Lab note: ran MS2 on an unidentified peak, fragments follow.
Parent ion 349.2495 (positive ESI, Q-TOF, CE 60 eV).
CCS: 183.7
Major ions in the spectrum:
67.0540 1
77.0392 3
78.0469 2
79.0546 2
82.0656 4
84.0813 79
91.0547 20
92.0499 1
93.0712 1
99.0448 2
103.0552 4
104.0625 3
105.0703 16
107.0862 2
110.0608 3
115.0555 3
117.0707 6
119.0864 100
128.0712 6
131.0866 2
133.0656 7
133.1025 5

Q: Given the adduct [M+H]+, what is the neutral mass? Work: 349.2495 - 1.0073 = 348.2422 Da.
Candidate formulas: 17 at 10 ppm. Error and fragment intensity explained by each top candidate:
C20H32N2O3 +2.7 ppm, 100%
C18H29FN6 -4.4 ppm, 96%
C25H32O -8.9 ppm, 65%
m/z 128.0712 unexplained by C18H29FN6; explained by C20H32N2O3 as C6H10NO2+.
Looks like C20H32N2O3 is the answer: fragments fit, +2.7 ppm, RDBE 6.
The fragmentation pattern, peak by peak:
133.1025 C10H13+, loss of C10H20N2O3
128.0712 C6H10NO2+, loss of C14H23NO
105.0703 C8H9+, loss of C12H24N2O3
103.0552 C8H7+, loss of C12H26N2O3
91.0547 C7H7+, loss of C13H26N2O3
84.0813 C5H10N+, loss of C15H23NO3; tetrahydropyridinium (piperidine type)
82.0656 C5H8N+, loss of C15H25NO3
Bond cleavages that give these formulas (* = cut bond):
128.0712 *OC1CCN(C(*)=O)CC1
105.0703 *c1ccc(C)cc1C
103.0552 *c1ccc(C)cc1C
84.0813 *C1CCN(*)CC1
Our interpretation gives N-[2-(2,4-dimethylphenyl)-2-methylpropyl]-4-(2-hydroxyethoxy)piperidine-1-carboxamide (C20H32N2O3): c1(C)ccc(C(C)(C)CNC(=O)N2CCC(OCCO)CC2)c(C)c1
Isomers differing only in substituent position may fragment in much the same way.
